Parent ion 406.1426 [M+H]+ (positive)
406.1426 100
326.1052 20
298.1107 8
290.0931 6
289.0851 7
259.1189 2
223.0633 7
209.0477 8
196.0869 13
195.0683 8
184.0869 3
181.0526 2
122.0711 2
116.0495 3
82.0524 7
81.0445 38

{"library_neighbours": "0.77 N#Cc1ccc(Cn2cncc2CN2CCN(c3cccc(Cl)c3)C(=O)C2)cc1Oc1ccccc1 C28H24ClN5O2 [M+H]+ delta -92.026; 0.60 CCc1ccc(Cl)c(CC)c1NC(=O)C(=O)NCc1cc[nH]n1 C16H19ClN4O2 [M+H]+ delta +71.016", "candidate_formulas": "C13H21F5N5O2P (+0.1 ppm), C22H20ClN5O (-0.8 ppm), C17H22F3N3O3S (+4.8 ppm); 73 CHNOPSFCl formulas within 5 ppm", "formula": "C22H20ClN5O", "groups": "lactam, tertiary amine, nitrile, benzene ring, piperazine, imidazole, aryl chloride", "smiles": "N#Cc1ccc(Cn2cncc2CN2CCN(c3cccc(Cl)c3)C(=O)C2)cc1", "instrument": "Orbitrap ID-X", "collision_energy": "NCE 20%"}
